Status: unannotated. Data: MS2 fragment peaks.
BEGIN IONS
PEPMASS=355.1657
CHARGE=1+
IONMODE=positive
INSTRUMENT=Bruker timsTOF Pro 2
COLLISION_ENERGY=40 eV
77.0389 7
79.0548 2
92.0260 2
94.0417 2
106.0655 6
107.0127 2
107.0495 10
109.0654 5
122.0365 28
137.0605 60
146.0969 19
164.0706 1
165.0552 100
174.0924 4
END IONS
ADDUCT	[M+H]+
FORMULA	C20H22N2O4
SMILES	COc1cc(OC)cc(C(=O)NC2CCCN(c3ccccc3)C2=O)c1
